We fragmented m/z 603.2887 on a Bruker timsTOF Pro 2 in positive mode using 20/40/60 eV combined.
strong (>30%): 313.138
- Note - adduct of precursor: [2M+Na]+
- Formula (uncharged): C13H18N6O2
- Product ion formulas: 313.138 C13H18N6NaO2+
